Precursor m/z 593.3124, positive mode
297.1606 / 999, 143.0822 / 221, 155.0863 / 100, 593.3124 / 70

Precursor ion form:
[2M+H]+
Monoisotopic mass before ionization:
296.1525
Assigned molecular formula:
C18H20N2O2
Connectivity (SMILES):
c1ccc2ccccc2c1C(C)NC(=O)C1CCNC(=O)C1
Which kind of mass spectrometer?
Bruker timsTOF Pro 2
Which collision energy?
20 eV
CCS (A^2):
230.9
